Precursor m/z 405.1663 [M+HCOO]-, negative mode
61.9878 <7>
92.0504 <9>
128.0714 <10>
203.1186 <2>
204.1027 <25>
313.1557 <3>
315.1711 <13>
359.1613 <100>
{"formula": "C19H24N2O5", "neutral_losses": "CH2O2 (formic acid from the adduct) to 359.1613", "smiles": "O=C(O)C1CCN(C(=O)c2ccc(NC(=O)C3CCCOC3)cc2)CC1", "instrument": "Orbitrap ID-X, MSn scans merged into one pseudo-MS2", "collision_energy": "merged NCE 15/20/40/60"}
